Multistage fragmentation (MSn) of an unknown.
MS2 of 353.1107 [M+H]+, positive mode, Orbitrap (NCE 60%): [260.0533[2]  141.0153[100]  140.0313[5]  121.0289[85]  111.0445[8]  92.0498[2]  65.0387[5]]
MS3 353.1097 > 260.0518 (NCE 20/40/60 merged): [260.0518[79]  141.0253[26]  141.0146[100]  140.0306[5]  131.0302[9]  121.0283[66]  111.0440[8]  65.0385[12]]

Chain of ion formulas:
C20H15F2N2O2+ -(C6H7N)-> C14H8F2NO2+
1. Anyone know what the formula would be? C20H14F2N2O2
2. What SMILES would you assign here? O=C(Nc1ccccc1)c1ccc(NC(=O)c2cc(F)ccc2F)cc1
